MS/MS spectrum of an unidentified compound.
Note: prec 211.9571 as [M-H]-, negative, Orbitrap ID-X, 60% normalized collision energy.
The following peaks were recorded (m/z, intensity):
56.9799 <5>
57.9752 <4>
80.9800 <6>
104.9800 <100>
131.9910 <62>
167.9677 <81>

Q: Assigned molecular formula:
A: C8H4ClNO2S
Q: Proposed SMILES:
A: Clc1cnc2scc(C(=O)O)c2c1
